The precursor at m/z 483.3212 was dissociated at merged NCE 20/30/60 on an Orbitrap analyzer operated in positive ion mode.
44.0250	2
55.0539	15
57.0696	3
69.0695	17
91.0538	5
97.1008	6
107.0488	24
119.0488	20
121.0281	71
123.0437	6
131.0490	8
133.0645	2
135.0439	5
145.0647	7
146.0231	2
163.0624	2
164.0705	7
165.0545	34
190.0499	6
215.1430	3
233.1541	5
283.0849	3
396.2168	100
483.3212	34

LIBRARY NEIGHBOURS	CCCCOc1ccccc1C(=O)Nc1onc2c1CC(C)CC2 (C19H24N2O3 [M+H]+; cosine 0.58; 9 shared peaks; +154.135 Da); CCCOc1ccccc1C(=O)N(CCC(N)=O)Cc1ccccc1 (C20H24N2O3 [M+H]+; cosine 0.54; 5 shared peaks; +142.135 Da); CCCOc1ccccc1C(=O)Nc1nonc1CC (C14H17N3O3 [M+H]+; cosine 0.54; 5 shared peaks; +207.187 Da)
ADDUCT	[M]+
FORMULA	C29H43N2O4+
CLASS	Anilides
NAME	Otilonium
SMILES	CCCCCCCCOc1ccccc1C(=O)Nc1ccc(C(=O)OCC[N+](C)(CC)CC)cc1
